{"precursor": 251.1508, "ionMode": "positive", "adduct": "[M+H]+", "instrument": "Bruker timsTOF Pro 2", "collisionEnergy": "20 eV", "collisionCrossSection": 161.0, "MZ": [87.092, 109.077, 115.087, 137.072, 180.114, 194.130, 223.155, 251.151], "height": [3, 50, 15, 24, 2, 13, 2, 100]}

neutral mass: 250.1430
precursor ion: C12H19N4O2+
fragments: 194.130 C10H16N3O+, 137.072 C7H9N2O+, 115.087 C5H11N2O+, 109.077 C6H9N2+
formula: C12H18N4O2
rdbe: 6
groups: amide; lactam; piperazine; pyrazole
smiles: Cc1n[nH]c(C)c1CC(=O)N1CCN(C)C(=O)C1
